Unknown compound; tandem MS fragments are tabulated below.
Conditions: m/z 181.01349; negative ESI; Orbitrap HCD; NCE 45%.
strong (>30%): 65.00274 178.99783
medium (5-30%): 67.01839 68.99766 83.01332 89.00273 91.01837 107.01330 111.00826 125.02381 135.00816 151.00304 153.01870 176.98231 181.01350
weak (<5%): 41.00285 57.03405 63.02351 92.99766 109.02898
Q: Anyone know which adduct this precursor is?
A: [M-H]-
Q: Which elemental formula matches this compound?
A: C8H6O5
Q: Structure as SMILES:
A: O=Cc1c(O)cc(O)c(C=O)c1O
Q: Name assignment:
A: 2,4,6-Trihydroxyisophthalaldehyde
Q: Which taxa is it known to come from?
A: Eucalyptus globulus, Bruguiera sexangula, Bruguiera exaristata
